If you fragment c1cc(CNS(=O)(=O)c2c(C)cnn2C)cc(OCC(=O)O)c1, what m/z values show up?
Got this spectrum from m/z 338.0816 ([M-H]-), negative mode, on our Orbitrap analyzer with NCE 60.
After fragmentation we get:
high: 174.033 | mid: 77.965 / 64.970 | low: 118.029 / 79.981 / 63.962
